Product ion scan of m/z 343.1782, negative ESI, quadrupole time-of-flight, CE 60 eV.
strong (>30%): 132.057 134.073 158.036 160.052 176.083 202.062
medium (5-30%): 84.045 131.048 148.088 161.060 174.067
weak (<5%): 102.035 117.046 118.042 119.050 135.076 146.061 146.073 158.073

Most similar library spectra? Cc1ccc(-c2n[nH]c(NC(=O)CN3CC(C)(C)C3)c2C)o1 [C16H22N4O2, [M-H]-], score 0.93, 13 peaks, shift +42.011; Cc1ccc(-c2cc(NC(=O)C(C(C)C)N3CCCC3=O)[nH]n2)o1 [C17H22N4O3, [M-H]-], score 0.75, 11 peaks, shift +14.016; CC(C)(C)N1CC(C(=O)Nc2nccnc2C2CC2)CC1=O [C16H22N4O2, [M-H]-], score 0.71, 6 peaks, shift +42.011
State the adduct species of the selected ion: [M-H]-
Formula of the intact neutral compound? C18H24N4O3
Interpreted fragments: 176.083 C9H10N3O-, 160.052 C8H6N3O-, 158.036 C8H4N3O-, 134.073 C7H8N3-, 132.057 C7H6N3-
Suggested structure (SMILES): Cc1ccc(-c2n[nH]c(NC(=O)C(C(C)C)N3CCCC3=O)c2C)o1
